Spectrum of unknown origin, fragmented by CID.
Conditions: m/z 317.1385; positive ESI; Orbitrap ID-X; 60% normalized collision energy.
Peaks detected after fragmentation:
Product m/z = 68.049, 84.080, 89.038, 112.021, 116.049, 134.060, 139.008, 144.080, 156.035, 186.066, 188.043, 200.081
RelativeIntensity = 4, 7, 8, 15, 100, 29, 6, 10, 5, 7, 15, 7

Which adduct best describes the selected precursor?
[M+H]+
MONOISOTOPIC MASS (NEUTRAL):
316.1324
Which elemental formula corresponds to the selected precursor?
C19H17N4O+
Write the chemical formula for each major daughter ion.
200.081 C11H10N3O+; 186.066 C10H8N3O+; 116.049 C8H6N+; 89.038 C7H5+
State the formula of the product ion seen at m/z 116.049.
C8H6N+
Neutral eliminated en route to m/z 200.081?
C8H7N
Molecular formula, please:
C19H16N4O
What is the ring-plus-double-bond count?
14
Does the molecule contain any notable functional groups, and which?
nitrile; benzene ring
Tentative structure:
N#Cc1ccccc1Cn1nc(C2CC2)n(-c2ccccc2)c1=O
